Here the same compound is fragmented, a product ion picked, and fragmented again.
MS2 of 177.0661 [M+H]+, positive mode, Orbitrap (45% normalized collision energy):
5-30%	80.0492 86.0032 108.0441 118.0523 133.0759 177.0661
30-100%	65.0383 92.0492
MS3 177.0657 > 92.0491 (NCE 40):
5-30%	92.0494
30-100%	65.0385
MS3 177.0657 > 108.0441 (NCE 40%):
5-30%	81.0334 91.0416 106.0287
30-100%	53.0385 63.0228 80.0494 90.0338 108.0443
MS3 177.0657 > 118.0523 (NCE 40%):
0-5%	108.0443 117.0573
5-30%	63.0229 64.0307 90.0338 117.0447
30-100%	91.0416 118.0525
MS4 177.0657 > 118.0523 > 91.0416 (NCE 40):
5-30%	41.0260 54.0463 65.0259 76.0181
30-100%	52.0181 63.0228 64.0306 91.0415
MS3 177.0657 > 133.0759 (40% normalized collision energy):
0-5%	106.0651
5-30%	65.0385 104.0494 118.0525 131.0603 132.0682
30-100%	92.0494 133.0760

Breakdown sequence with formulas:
C9H9N2O2+ -(C2H3O2)-> C7H6N2+ -(CHN)-> C6H5N+
C9H9N2O2+ -(CO2)-> C8H9N2+
formula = C9H8N2O2
smiles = C(=O)(O)c1ccc2n[nH]c(C)c2c1
